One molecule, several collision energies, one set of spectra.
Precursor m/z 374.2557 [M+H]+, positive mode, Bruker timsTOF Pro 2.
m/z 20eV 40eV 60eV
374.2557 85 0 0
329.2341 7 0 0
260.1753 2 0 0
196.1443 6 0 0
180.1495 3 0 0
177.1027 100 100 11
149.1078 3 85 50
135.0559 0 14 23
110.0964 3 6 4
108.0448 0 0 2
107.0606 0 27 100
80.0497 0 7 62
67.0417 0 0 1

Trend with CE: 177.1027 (C10H13N2O+) dominant early, 107.0606 (C6H7N2+) dominant late.
Q: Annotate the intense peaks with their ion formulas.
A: 177.1027 C10H13N2O+; 149.1078 C9H13N2+; 135.0559 C7H7N2O+; 107.0606 C6H7N2+; 80.0497 C5H6N+
Q: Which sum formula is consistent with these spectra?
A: C20H31N5O2
Q: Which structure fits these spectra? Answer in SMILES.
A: CCCn1ncc(C(=O)N2CCC(N3CCCC3C(N)=O)CC2)c1C1CC1
